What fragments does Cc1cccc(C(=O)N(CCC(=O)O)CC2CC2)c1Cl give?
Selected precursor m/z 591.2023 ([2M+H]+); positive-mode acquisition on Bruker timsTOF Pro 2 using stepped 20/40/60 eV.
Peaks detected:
mz,intensity,formula
296.106,100,C15H19ClNO3+
153.011,74,C8H6ClO+
224.047,9,C11H11ClNO2+
242.058,7,C11H13ClNO3+
